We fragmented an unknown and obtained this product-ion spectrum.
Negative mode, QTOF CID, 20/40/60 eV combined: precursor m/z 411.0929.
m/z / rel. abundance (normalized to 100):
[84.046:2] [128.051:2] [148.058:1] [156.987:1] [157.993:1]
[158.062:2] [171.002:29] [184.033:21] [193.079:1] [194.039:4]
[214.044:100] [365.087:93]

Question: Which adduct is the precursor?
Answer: [M+HCOO]-
Question: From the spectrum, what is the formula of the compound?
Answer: C18H17ClF2N2O2
Question: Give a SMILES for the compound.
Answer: O=C(NCc1ccccc1F)N1CCOC(c2ccc(F)c(Cl)c2)C1
Question: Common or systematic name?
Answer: 2-(3-chloro-4-fluorophenyl)-N-[(2-fluorophenyl)methyl]morpholine-4-carboxamide
